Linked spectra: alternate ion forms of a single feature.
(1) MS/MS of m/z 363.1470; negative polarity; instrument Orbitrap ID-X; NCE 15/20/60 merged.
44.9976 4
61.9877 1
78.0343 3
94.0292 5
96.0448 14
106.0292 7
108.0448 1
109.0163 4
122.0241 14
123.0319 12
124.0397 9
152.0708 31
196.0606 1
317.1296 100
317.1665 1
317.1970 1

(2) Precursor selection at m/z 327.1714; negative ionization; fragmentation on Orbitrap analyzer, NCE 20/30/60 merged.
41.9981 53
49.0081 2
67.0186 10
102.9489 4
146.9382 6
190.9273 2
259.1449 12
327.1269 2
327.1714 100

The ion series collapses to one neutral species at 328.1776 from 363.1470 as [M+Cl]-, 328.1787 from 327.1714 as [M-H]-.
Empirical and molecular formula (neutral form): C19H24N2O3. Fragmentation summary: from the [M-H]- precursor, 259.1449 C15H19N2O2-, 67.0186 C4H3O-, 41.9981 CNO-. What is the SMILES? CC(C)(C)c1ccc(C(=O)NCCCNC(=O)c2ccco2)cc1.
